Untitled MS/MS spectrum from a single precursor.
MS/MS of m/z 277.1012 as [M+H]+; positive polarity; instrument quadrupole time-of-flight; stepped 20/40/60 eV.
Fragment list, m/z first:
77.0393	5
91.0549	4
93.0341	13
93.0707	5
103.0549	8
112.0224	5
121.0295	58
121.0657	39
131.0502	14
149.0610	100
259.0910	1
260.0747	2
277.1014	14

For [M+H]+ the neutral molecule weighs 277.1012 - 1.0073 = 276.0939.
Mass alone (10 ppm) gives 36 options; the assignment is C14H16N2O2S, error +2.4 ppm, RDBE 8.
Given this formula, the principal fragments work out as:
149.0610 C9H9O2+, loss of C5H8N2S
131.0502 C9H7O+, loss of C5H10N2OS
121.0657 C8H9O+, loss of C6H8N2OS
121.0295 C7H5O2+, loss of C7H12N2S
112.0224 C5H6NS+, loss of C9H11NO2
103.0549 C8H7+, loss of C6H10N2O2S
93.0341 C6H5O+, loss of C8H12N2OS
Here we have 2-ethoxy-N-[(2-methyl-1,3-thiazol-4-yl)methyl]benzamide, C14H16N2O2S, whose SMILES is c1sc(C)nc1CNC(=O)c1ccccc1OCC.
